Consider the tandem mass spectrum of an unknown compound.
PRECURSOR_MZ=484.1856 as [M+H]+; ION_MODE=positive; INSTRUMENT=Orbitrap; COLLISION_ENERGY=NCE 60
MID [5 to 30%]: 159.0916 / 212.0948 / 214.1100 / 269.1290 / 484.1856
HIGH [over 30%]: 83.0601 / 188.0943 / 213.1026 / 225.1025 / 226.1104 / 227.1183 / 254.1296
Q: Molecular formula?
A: C26H24F3N3O3
Q: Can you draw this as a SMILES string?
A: COc1cc(C=C2CCC3COCC(c4cc(F)c(F)c(F)c4)N3C2=O)ccc1-n1cnc(C)c1
Q: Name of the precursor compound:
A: gamma-Secretase Modulators
